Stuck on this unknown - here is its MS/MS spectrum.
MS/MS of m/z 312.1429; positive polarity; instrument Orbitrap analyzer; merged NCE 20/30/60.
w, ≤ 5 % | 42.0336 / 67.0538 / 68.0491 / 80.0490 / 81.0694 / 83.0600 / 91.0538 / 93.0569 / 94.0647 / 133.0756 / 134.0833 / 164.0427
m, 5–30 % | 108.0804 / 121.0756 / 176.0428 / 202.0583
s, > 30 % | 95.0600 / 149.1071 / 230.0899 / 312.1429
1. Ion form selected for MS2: [M+H]+
2. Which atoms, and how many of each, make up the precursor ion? C14H17F3N5+
3. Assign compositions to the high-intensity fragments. 230.0899 C10H11F3N3+, 176.0428 C6H5F3N3+, 149.1071 C9H13N2+, 121.0756 C7H9N2+, 95.0600 C5H7N2+
4. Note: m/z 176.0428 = C6H5F3N3+
5. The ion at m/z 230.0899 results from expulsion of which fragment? C4H6N2
6. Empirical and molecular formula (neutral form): C14H16F3N5
7. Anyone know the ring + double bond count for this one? 8
8. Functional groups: aniline nitrogen, piperidine, pyrazole, pyrimidine, trifluoromethyl
9. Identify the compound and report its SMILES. Cn1cc(C2CCCCN2c2cc(C(F)(F)F)ncn2)cn1
